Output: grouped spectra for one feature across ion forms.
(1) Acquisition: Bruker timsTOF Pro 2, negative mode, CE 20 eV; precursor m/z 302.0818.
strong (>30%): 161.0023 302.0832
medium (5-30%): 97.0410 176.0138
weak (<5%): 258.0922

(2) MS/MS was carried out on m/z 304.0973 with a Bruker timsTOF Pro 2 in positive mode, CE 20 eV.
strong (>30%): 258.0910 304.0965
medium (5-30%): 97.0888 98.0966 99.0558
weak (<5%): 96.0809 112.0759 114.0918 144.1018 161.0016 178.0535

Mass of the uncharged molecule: 303.0891 from 302.0818 as [M-H]-; 303.0900 from 304.0973 as [M+H]+.
FORMULA: C11H17N3O5S
FRAGMENTS: from the [M-H]- precursor, 258.0922 C10H16N3O3S-, 176.0138 C4H6N3O3S-, 161.0023 C4H5N2O3S-, 97.0410 C4H5N2O-
SMILES: CCC1(C(=O)O)CCCN1S(=O)(=O)c1c(N)noc1C
NAME: 1-[(3-amino-5-methyl-1,2-oxazol-4-yl)sulfonyl]-2-ethylpyrrolidine-2-carboxylic acid
